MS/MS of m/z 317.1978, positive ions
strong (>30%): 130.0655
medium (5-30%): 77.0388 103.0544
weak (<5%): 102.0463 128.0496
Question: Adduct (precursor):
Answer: [M+H]+
Question: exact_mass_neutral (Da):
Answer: 316.1899
Question: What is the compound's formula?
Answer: C17H24N4O2
Question: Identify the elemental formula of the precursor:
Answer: C17H25N4O2+
Question: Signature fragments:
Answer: 77.0388 = phenyl
Question: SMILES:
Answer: CN(CC(N)=O)CC1CN(Cc2cccc3[nH]ccc23)CCO1
Question: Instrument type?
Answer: Bruker timsTOF Pro 2
Question: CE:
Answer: 60 eV
Question: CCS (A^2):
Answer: 174.5
